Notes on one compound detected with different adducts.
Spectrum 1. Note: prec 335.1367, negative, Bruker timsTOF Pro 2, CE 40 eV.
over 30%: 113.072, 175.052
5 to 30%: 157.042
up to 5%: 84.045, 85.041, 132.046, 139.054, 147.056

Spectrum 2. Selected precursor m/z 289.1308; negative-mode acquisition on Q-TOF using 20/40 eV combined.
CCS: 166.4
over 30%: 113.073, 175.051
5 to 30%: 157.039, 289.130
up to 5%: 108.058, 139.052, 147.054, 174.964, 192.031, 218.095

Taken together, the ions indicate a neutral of 290.1385 from 335.1367 as [M+HCOO]-; 290.1381 from 289.1308 as [M-H]-.
1. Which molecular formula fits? C14H18N4O3
2. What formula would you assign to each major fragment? from the [M+HCOO]- precursor, 175.052 C9H7N2O2-; 157.042 C9H5N2O-; 147.056 C8H7N2O-; 113.072 C5H9N2O-
3. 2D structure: NC(=O)c1cccc(CNC(=O)N2CCNC(=O)CC2)c1
